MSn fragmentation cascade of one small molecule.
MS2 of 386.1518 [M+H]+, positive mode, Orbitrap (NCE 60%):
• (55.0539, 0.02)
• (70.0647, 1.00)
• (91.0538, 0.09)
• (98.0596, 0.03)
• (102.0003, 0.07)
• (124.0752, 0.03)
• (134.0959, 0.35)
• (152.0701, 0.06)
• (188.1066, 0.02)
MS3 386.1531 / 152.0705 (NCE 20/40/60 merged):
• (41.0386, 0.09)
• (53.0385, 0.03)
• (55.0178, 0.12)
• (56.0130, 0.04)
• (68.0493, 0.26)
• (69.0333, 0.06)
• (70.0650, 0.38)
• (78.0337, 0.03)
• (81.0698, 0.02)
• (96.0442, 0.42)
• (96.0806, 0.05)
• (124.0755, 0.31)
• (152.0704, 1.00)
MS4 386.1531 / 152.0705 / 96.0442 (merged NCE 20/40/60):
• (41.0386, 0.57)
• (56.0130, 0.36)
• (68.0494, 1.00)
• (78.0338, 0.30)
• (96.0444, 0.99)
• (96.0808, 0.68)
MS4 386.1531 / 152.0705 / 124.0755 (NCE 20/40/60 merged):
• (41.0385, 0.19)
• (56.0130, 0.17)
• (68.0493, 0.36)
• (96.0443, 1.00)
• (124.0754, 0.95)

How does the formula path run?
C20H24N3O3S+, minus C12H14N2OS gives C8H10NO2+, minus C3H4O gives C5H6NO+
C20H24N3O3S+, minus C12H14N2OS gives C8H10NO2+, minus CO gives C7H10NO+
formula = C20H23N3O3S
smiles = Cc1ccc(N2CC(C(=O)N3CCC(Oc4nccs4)C3)CC2=O)cc1C
name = 1-(3,4-dimethylphenyl)-4-[3-(1,3-thiazol-2-yloxy)pyrrolidine-1-carbonyl]pyrrolidin-2-one
